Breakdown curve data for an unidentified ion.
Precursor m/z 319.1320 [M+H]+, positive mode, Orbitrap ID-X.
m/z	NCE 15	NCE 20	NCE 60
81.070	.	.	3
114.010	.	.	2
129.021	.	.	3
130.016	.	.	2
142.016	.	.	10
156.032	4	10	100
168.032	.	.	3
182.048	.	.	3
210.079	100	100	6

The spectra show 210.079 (C10H13ClN3+) as the strongest signal at low energy, with 156.032 (C6H7ClN3+) taking its place at high energy.
Q: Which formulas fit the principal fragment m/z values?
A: 210.079 C10H13ClN3+; 156.032 C6H7ClN3+
Q: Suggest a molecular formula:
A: C16H19ClN4O
Q: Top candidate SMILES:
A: Cc1cccc(OCC2CCCN(c3ncc(Cl)cn3)C2)n1
